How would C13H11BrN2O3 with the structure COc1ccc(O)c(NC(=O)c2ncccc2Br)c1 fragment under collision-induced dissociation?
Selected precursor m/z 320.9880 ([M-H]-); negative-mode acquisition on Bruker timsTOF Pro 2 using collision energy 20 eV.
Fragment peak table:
78.919:100[Br-] 149.011:7[C7H3NO3-] 164.035:10[C8H6NO3-] 320.988:12[C13H10BrN2O3-]
